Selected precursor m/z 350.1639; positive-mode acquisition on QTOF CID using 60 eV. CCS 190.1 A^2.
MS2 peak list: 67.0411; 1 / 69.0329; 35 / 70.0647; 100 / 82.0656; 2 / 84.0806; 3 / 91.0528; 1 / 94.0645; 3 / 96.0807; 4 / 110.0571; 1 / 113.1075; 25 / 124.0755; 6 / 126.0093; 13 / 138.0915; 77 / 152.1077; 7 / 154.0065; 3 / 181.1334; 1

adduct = [M+H]+
neutral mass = 349.1557
precursor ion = C18H25ClN3O2+
fragments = 138.0915 C8H12NO+, 126.0093 C6H5ClN+, 113.1075 C6H13N2+, 70.0647 C4H8N+, 69.0329 C4H5O+
diagnostic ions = 84.0806 = tetrahydropyridinium (piperidine type)
formula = C18H24ClN3O2
rdbe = 8
groups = amide, tertiary amine, benzene ring, piperidine, aryl chloride
smiles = O=C(CCN1CCC(NC(=O)C2CC2)CC1)Nc1ccc(Cl)cc1
